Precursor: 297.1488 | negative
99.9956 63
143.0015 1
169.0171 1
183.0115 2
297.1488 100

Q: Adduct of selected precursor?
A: [M-H]-
Q: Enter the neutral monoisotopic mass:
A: 298.1560
Q: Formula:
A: C14H23ClN4O
Q: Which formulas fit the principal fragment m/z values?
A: 99.9956 C4H3ClN-
Q: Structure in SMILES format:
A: CN1CCN(CCNC(=O)c2cc(Cl)c[nH]2)CC1(C)C
Q: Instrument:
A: Orbitrap ID-X
Q: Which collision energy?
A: NCE 20/45/60 merged
